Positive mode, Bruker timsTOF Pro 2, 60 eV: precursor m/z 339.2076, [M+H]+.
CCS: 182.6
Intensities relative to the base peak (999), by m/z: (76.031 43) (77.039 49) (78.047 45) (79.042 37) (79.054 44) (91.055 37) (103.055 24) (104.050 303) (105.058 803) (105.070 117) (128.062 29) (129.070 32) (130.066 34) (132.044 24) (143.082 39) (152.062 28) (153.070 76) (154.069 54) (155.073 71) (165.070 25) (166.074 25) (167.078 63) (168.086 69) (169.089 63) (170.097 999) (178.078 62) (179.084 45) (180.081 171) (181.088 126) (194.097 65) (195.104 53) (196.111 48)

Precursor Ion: C21H27N2O2+
Fragments: 181.088 C13H11N+; 180.081 C13H10N+; 170.097 C12H12N+; 105.058 C7H7N+; 104.050 C7H6N+
Diagnostic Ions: 77.039 = phenyl
Formula: C21H26N2O2
Groups: amide, alcohol, aniline nitrogen, benzene ring, piperidine
Smiles: c1(CCNc2cccc(C(=O)N3CCCC(CO)C3)c2)ccccc1
